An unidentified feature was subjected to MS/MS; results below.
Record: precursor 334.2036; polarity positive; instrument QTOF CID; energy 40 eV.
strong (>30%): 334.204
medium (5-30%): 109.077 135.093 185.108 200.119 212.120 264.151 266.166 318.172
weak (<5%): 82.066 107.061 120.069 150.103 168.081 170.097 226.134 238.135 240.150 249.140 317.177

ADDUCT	[M+H]+
FRAGMENTS	266.166 C17H20N3+, 212.120 C13H14N3+, 200.119 C12H14N3+, 185.108 C12H13N2+, 135.093 C8H11N2+
FORMULA	C20H23N5
SMILES	CCc1cc(N2CCC(c3ncc[nH]3)CC2)nnc1-c1ccccc1
